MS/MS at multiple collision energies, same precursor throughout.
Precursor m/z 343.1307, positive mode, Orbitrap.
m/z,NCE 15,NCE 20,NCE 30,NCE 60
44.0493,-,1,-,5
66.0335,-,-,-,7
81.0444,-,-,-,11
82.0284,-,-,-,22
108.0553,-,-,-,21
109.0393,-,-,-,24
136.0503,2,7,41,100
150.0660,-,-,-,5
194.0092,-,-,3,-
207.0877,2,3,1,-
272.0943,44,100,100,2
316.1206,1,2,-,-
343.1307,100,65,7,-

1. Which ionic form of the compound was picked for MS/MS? [M+H]+
2. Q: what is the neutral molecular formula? C16H15FN6O2
3. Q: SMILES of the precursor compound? c1(-c2nc(-c3ccccc3F)no2)cncnc1N(C)CC(=O)NC
